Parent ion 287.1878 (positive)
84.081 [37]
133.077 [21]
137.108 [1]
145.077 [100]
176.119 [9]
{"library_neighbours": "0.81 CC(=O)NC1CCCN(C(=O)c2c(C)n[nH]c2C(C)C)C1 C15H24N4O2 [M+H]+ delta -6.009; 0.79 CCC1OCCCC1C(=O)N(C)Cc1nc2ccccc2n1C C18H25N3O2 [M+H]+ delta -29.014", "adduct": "[M+H]+", "formula": "C16H22N4O", "diagnostic_ions": "84.081 = tetrahydropyridinium (piperidine type)", "rdbe": "8", "groups": "amide, secondary amine, benzene ring, piperidine, imidazole", "smiles": "c1ccc2c(c1)nc(CN(C)C(=O)C1CCCCN1)n2C", "name": "N-methyl-N-[(1-methyl-1H-1,3-benzodiazol-2-yl)methyl]piperidine-2-carboxamide", "instrument": "Bruker timsTOF Pro 2", "collision_energy": "40 eV"}
